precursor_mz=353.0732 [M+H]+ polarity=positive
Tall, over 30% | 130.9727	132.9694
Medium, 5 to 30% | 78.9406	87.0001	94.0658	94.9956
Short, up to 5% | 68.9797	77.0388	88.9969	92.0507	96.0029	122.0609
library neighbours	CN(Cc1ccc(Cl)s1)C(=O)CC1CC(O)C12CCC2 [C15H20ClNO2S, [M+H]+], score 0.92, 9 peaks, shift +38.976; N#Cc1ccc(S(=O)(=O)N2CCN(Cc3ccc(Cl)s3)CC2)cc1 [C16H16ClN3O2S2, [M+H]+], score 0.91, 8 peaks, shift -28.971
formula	C16H17ClN2O3S
diagnostic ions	77.0388 = phenyl
smiles	CC(=O)Nc1ccc(OCC(=O)N(C)Cc2ccc(Cl)s2)cc1
instrument	Bruker timsTOF Pro 2
collision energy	60 eV
ccs	186.5
